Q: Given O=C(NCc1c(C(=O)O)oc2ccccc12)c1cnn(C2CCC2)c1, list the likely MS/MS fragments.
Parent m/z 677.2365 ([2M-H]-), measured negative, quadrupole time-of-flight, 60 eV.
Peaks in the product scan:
intense, over 30%: m/z 294.126 266.094
moderate, 5 to 30%: m/z 121.077 172.040 93.046 146.061 267.103
Collision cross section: 245.5
